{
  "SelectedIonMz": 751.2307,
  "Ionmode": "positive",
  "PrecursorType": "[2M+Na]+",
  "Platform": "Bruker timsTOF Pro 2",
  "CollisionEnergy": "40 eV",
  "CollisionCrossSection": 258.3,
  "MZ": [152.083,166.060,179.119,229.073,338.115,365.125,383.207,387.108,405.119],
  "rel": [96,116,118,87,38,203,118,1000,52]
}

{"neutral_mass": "364.1205", "formula": "C16H20N4O4S", "rdbe": "9", "smiles": "CCCn1c(O)nnc1SC(C)C(=O)Nc1ccc2c(c1)OCCO2"}
